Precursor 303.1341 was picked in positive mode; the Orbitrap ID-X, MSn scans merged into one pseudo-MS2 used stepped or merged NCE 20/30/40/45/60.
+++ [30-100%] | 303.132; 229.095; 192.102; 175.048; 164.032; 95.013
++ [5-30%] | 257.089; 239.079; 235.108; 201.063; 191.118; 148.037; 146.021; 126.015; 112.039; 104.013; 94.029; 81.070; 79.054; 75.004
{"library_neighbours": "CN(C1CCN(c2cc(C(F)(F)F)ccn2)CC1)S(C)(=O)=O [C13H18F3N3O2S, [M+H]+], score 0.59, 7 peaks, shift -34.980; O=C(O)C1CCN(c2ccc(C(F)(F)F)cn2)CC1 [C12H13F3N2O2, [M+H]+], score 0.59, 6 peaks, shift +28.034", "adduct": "[M+H]+", "neutral_mass": "302.1267", "formula": "C16H18N2O4", "groups": "amide, furan", "smiles": "O=C(NC1CCCCC1NC(=O)c1ccco1)c1ccco1", "name": "N-[2-(2-furoylamino)cyclohexyl]-2-furamide"}
